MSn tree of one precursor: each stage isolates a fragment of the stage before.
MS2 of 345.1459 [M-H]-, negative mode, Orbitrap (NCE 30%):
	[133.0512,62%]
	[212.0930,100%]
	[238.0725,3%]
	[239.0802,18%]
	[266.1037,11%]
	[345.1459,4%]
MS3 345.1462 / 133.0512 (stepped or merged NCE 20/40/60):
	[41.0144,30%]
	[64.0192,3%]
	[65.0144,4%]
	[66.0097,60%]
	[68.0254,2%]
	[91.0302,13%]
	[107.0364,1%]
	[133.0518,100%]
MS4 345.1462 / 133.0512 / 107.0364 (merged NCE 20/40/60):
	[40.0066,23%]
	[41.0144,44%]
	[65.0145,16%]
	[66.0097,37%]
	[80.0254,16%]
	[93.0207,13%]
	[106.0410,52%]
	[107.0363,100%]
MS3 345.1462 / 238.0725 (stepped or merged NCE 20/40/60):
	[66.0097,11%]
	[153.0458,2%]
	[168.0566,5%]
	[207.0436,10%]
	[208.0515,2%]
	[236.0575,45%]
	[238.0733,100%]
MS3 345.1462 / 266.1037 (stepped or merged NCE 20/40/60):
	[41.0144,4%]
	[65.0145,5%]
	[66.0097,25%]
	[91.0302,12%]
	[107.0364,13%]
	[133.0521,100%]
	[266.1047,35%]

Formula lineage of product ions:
C19H17N6O-, minus C13H12N2O gives C6H5N4-, minus C2H2 gives C4H3N4-
C19H17N6O-, minus C7H9N gives C12H8N5O-
C19H17N6O-, minus C5H5N gives C14H12N5O-
Question: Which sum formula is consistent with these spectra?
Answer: C19H18N6O
Question: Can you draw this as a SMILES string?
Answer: CC1=C(C(=O)Nc2ccccc2C)C(c2cccnc2)n2ncnc2N1
